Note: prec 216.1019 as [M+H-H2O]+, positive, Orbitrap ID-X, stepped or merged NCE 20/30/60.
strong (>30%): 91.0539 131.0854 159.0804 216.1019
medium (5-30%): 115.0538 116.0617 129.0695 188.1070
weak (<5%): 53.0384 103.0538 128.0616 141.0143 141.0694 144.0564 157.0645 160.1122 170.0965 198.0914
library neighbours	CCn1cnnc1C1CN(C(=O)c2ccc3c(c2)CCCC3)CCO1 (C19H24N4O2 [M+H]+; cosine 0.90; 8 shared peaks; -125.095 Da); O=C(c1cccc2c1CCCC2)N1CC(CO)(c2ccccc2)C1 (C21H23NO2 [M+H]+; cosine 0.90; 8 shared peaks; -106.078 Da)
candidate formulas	C13H15NO3 (0.0 ppm), C6H15N7OS (-3.0 ppm), C10H16FNO4 (-4.9 ppm); 6 CHNOPSFCl formulas within 5 ppm
formula	C13H15NO3
precursor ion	C13H14NO2+
fragments	159.0804 C11H11O+; 131.0854 C10H11+; 91.0539 C7H7+
groups	carboxylic acid; lactam; benzene ring
name	3-benzyl-1-methyl-2-oxopyrrolidine-3-carboxylic acid
smiles	CN1CCC(Cc2ccccc2)(C(=O)O)C1=O
